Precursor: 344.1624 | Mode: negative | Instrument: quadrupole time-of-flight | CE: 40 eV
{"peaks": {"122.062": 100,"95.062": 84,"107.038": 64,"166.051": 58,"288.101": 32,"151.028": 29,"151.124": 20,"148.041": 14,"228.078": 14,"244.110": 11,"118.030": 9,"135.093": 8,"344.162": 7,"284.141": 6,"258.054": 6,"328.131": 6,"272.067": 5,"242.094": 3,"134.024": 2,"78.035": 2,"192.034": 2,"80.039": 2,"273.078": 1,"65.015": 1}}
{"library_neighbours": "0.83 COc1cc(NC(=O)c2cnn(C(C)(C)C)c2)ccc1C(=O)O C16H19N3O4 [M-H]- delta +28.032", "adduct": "[M-H]-", "neutral_mass": "345.1689", "formula": "C18H23N3O4", "fragments": "288.101 C14H14N3O4-; 228.078 C12H10N3O2-; 166.051 C8H8NO3-; 151.124 C9H15N2-; 148.041 C8H6NO2-; 122.062 C7H8NO-; 107.038 C6H5NO-; 95.062 C5H7N2-", "neutral_losses": "C4H8 (butene) to 288.101", "name": "4-(1-tert-butyl-5-ethyl-1H-pyrazole-4-amido)-2-methoxybenzoic acid", "smiles": "CCc1c(C(=O)Nc2ccc(C(=O)O)c(OC)c2)cnn1C(C)(C)C"}
